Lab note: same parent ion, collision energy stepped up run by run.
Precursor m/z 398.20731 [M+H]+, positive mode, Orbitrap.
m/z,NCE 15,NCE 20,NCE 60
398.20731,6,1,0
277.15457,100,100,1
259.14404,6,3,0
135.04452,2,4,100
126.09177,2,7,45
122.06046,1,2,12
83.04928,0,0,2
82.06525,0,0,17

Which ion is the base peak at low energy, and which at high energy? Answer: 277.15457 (C15H21N2O3+) and 135.04452 (C8H7O2+), respectively.
Formula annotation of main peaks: 277.15457 C15H21N2O3+; 135.04452 C8H7O2+; 126.09177 C7H12NO+; 122.06046 C7H8NO+; 82.06525 C5H8N+
Anyone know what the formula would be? C22H27N3O4
Report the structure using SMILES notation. Cc1cc(C)c(C(=O)N2CCC(CC(=O)NCc3ccc4c(c3)OCO4)CC2)[nH]1
Best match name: N-[(2H-1,3-BENZODIOXOL-5-YL)METHYL]-2-[1-(3,5-DIMETHYL-1H-PYRROLE-2-CARBONYL)PIPERIDIN-4-YL]ACETAMIDE
